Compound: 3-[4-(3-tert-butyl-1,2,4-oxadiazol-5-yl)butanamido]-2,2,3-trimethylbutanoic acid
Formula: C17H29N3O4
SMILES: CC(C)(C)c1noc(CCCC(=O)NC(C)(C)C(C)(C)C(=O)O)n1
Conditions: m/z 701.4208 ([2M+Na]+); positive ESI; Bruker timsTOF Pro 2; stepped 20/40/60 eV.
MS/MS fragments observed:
+++ > 30 %: [362.206]
++ 5–30 %: [234.122 235.106]
+ ≤ 5 %: [150.090 178.059 306.143]
CCS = 258.0
